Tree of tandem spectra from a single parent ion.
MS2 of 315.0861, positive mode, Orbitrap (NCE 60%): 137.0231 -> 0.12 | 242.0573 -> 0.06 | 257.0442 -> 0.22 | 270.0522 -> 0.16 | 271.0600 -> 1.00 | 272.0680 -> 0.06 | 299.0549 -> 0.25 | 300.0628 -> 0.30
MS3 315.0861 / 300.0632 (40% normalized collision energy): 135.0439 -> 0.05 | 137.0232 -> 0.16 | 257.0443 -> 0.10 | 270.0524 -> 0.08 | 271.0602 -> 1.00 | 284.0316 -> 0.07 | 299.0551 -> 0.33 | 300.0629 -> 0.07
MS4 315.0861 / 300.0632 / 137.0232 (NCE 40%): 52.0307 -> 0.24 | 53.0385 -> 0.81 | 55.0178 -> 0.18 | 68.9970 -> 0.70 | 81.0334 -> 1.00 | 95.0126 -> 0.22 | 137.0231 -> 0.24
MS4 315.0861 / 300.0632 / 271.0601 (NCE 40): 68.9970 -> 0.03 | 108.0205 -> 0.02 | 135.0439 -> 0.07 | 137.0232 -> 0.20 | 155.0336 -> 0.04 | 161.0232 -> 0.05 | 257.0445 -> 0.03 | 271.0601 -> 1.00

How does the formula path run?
C17H15O6+, minus CH3 gives C16H12O6+, minus CHO gives C15H11O5+
adduct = [M+H]+
formula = C17H14O6
smiles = COc1cc(OC)c2c(=O)cc(-c3ccc(O)c(O)c3)oc2c1
name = 5,7-Dimethoxyluteolin
